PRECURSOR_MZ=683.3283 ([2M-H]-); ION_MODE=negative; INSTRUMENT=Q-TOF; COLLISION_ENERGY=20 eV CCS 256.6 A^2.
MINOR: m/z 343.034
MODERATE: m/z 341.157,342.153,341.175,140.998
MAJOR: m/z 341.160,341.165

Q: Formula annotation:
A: C18H22N4O3
Q: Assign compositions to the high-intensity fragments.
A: 341.160 C18H21N4O3-
Q: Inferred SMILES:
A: CCc1cccc(CC(=O)NC2CC(C(=O)O)CC2n2ccnn2)c1
